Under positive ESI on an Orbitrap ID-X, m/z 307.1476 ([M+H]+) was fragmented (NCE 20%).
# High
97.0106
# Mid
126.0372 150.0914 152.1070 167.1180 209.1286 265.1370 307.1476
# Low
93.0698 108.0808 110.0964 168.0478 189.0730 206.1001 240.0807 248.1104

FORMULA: C16H22N2O2S
SMILES: CC(=O)N1CCC2(CC1)CC2N(Cc1ccsc1)C(C)=O
